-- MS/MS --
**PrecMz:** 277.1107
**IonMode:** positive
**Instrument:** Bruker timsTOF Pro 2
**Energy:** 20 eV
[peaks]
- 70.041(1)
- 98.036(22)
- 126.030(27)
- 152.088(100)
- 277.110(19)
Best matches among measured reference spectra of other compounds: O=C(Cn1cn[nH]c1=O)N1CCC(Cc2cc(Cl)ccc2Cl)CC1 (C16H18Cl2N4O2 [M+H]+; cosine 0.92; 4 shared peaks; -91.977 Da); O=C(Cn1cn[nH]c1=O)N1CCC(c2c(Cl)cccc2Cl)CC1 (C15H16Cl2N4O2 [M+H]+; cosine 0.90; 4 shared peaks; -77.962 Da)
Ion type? [M+H]+
Which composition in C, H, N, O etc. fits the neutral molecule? C13H13FN4O2
Interpreted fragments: 152.088 C9H11FN+, 126.030 C4H4N3O2+
Elucidated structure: O=C(Cn1cn[nH]c1=O)N1CCc2cccc(F)c2C1
